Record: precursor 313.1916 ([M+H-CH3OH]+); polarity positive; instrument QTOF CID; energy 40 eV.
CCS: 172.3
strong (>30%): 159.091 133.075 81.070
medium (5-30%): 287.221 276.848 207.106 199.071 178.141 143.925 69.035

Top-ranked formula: C20H28N2O3. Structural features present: ester; amide; methoxy; aniline nitrogen; benzene ring. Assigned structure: COC(=O)C1CCC(C(=O)N2c3ccccc3N(C)CCC2C)CC1.
